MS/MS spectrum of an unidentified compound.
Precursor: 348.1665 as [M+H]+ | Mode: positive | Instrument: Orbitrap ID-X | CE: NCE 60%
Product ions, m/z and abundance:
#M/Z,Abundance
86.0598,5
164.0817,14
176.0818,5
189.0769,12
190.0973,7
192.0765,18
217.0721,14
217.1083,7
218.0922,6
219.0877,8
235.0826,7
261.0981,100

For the [M+H]+ case the neutral comes to 348.1665 - 1.0073 = 347.1592 Da.
A 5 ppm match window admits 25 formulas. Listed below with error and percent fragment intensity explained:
C14H23F2N5OS +0.2 ppm, 79%
C16H21N5O4 -0.4 ppm, 100%
C16H29NO3S2 +1.0 ppm, 76%
C10H22N9O3P +2.6 ppm, 80%
The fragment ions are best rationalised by C16H21N5O4 (delta -0.4 ppm, RDBE 9).
Assigned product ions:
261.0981 C12H13N4O3+, loss of morpholine (C4H9NO)
235.0826 C10H11N4O3+, loss of C6H11NO
219.0877 C10H11N4O2+, loss of C6H11NO2
217.1083 C11H13N4O+, loss of C5H9NO3
217.0721 C10H9N4O2+, loss of C6H13NO2
189.0769 C9H9N4O+, loss of C7H13NO3
86.0598 C4H8NO+, loss of C12H14N4O3
Matched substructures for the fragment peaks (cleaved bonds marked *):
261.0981 *CCn1c(=O)c2c(nc3oc(C)c(C)n32)n(C)c1=O
235.0826 *n1c(=O)c2c(nc3oc(C)c(C)n32)n(C)c1=O
86.0598 *N1CCOCC1
Final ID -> Cc1oc2nc3c(c(=O)n(CCN4CCOCC4)c(=O)n3C)n2c1C | C16H21N5O4
